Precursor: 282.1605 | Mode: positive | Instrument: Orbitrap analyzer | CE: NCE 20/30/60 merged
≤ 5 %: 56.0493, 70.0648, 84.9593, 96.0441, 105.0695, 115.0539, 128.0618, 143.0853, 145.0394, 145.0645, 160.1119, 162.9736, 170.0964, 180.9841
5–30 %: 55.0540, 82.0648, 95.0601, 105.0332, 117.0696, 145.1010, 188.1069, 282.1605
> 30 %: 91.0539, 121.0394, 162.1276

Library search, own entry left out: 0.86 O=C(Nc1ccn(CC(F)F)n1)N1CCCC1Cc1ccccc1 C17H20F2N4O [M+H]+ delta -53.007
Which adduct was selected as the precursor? [M+H]+
Theoretical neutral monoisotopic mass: 281.1528
Which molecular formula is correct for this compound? C17H19N3O
Fragment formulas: 188.1069 C12H14NO+, 162.1276 C11H16N+, 121.0394 C6H5N2O+, 117.0696 C9H9+, 91.0539 C7H7+
Output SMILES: O=C(Nc1ccncc1)N1CCCCC1c1ccccc1
